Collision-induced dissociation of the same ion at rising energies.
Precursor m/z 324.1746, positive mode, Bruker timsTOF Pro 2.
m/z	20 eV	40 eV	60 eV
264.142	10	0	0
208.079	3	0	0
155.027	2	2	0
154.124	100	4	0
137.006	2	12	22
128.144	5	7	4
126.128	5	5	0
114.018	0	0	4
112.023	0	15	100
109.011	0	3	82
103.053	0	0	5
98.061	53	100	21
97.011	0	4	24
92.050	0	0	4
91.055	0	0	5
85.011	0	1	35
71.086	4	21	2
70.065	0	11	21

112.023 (C5H6NS+) becomes the base peak at high energy, while 154.124 (C9H16NO+) holds that role at low energy.
1. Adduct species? [M+H]+
2. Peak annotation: 264.142 C15H22NOS+, 154.124 C9H16NO+, 137.006 C7H5OS+, 112.023 C5H6NS+, 109.011 C6H5S+, 98.061 C5H8NO+, 97.011 C5H5S+, 85.011 C4H5S+
3. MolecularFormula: C16H25N3O2S
4. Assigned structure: CC(C)CCN(C(=O)CC(NC(N)=O)c1cccs1)C1CC1
